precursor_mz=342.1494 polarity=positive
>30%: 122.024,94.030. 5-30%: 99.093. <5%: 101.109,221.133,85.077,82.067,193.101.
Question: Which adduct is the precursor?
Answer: [M+H]+
Question: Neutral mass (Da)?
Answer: 341.1409
Question: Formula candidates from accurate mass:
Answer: C15H21ClFN5O (+0.8 ppm), C15H23N3O4S (+3.5 ppm), C9H24N7O3PS (+6.5 ppm); 52 CHNOPSFCl formulas within 10 ppm
Question: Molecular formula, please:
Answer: C15H23N3O4S
Question: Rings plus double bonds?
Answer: 6
Question: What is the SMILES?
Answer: CCCCS(=O)(=O)N1CCCN(C(=O)c2cccnc2O)CC1
Question: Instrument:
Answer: Bruker timsTOF Pro 2
Question: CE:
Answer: 60 eV
Question: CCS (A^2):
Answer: 176.1
